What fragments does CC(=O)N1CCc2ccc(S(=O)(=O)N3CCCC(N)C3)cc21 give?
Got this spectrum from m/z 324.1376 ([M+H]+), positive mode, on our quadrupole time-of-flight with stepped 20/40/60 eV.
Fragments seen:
| m/z | интенсивность | отнесение |
| ----- | ----- | ----- |
| 307.112 | 100 | C15H19N2O3S+ |
| 160.077 | 78 | C10H10NO+ |
| 118.066 | 76 | C8H8N+ |
| 324.138 | 27 | C15H22N3O3S+ |
| 253.065 | 18 | C11H13N2O3S+ |
| 224.039 | 13 | C10H10NO3S+ |
| 117.058 | 10 | C8H7N+ |
| 91.055 | 8 | C7H7+ |
